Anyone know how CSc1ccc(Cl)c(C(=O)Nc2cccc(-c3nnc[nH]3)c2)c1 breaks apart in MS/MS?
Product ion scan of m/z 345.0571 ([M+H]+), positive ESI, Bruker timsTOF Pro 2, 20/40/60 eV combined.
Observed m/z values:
m/z 77.0389=3 C6H5+; 113.0156=4 C6H6Cl+; 121.0110=33 C7H5S+; 122.0186=27 C7H6S+; 141.9643=4 C6H3ClS+; 142.9718=4 C6H4ClS+; 144.0557=5 C8H6N3+; 156.9878=27 C7H6ClS+; 159.0668=5 C8H7N4+; 170.9669=7 C7H4ClOS+; 184.9828=73 C8H6ClOS+; 187.0617=4 C9H7N4O+; 327.0479=2 C16H12ClN4S+; 345.0578=100 C16H14ClN4OS+.
Ion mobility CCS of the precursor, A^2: 189.3
